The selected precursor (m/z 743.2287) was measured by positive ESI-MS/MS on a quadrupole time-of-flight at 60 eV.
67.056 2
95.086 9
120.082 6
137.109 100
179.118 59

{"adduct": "[2M+H]+", "neutral_mass": "371.1115", "formula": "C16H19F2N3O3S", "rdbe": "8", "smiles": "Cc1nc(C2(NS(=O)(=O)c3c(F)cccc3F)CCCCCC2)no1"}
